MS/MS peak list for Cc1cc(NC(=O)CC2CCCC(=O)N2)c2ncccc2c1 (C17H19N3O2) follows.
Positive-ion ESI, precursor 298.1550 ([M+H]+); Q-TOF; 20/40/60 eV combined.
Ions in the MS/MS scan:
98.061	237	C5H8NO+
112.076	24	C6H10NO+
117.058	21
140.071	65	C7H10NO2+
142.066	62	C10H8N+
144.069	212	C9H8N2+
159.092	999	C10H11N2+
183.092	282	C12H11N2+
201.103	124	C12H13N2O+
280.145	93	C17H18N3O+
298.155	719	C17H20N3O2+
Ion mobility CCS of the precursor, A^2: 165.2
